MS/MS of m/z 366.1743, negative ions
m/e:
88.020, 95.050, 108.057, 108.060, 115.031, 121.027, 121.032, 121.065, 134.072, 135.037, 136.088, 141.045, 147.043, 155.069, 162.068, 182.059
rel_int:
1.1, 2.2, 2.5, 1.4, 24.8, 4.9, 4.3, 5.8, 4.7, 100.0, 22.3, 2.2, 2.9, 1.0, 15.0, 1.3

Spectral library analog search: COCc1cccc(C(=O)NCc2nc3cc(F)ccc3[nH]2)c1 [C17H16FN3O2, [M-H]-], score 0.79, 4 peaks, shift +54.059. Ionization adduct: [M-H]-. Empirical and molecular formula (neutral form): C20H22FN5O. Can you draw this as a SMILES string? CC1CC1c1cc(NC(=O)C2CCN(c3ccc(C#N)cc3F)CC2)[nH]n1. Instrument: Bruker timsTOF Pro 2. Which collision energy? 60 eV. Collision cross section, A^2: 200.6.
